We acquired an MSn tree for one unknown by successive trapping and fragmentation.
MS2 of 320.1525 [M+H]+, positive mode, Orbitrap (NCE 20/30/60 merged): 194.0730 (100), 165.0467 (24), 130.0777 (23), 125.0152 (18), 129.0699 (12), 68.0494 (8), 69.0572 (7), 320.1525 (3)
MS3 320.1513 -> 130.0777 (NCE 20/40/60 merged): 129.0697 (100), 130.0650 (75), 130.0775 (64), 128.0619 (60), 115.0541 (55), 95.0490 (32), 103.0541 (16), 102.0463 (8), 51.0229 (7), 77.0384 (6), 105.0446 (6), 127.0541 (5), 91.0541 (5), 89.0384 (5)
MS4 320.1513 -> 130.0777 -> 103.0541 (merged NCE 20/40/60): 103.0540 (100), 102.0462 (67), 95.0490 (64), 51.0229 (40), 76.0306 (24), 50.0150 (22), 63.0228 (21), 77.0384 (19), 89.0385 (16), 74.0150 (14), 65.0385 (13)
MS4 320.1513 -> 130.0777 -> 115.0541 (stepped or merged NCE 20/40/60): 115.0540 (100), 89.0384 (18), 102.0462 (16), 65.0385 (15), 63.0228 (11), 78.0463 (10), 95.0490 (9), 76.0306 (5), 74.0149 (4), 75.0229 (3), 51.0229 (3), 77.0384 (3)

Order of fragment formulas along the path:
C17H23ClN3O+ -(C7H13ClN3O)-> C10H10+ -(C2H3)-> C8H7+
C17H23ClN3O+ -(C7H13ClN3O)-> C10H10+ -(CH3)-> C9H7+
1. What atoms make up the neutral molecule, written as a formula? C17H22ClN3O
2. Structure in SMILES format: CC(C)(C)c1nnc(CN2CCCC2c2ccccc2Cl)o1
